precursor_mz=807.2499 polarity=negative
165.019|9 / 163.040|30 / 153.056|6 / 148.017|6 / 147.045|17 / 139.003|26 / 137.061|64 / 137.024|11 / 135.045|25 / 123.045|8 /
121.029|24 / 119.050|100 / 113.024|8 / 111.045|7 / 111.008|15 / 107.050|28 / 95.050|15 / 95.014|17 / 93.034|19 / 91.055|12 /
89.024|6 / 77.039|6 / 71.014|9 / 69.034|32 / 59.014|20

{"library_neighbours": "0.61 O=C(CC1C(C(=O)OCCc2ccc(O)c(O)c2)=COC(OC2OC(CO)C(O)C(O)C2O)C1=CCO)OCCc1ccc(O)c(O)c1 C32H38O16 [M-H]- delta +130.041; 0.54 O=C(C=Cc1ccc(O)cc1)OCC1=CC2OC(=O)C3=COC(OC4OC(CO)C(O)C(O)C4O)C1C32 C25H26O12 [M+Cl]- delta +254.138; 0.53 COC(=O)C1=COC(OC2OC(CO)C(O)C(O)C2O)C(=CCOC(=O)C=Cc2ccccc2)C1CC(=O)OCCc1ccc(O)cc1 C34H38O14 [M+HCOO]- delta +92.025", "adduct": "[M-H]-", "neutral_mass": "808.2578", "formula": "C41H44O17", "fragments": "137.061 C8H9O2-; 119.050 C8H7O-; 69.034 C4H5O-", "diagnostic_ions": "59.014 = acetate or sugar cross-ring ion", "rdbe": "20", "class": "Terpene glycosides", "smiles": "O=C(C=Cc1ccccc1)OCC=C1C(OC2OC(CO)C(O)C(O)C2O)OC=C(C(=O)OCCc2ccc(O)c(O)c2)C1CC(=O)OCCc1ccc(O)c(O)c1", "instrument": "Orbitrap ID-X", "collision_energy": "60% (normalized)"}
